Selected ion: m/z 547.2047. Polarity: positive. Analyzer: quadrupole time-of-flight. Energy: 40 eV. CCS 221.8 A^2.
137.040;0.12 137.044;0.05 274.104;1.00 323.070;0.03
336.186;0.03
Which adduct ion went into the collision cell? [2M+H]+
So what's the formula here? C13H14F3NO2
SMILES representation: C1CN(C(=O)c2cccc(F)c2C)CC1(O)C(F)F
